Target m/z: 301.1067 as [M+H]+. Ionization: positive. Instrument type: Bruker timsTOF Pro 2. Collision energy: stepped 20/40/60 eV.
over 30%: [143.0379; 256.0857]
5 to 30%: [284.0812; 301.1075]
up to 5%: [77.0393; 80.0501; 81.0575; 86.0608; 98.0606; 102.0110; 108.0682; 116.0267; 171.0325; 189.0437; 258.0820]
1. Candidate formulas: C11H9FN10 (-0.5 ppm), C12H17ClN4O3 (+1.7 ppm), C10H19ClF2N4S (+2.4 ppm), C8H21N4O4PS (-9.0 ppm), C13H20N2O2S2 (+9.3 ppm); 46 CHNOPSFCl formulas within 10 ppm
2. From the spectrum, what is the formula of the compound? C12H17ClN4O3
3. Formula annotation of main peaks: 284.0812 C12H15ClN3O3+; 256.0857 C11H15ClN3O2+; 143.0379 C6H8ClN2+
4. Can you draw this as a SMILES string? Cc1nn(CC(=O)N2CCOCC2C(N)=O)c(C)c1Cl
5. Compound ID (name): 4-[2-(4-chloro-3,5-dimethyl-1H-pyrazol-1-yl)acetyl]morpholine-3-carboxamide
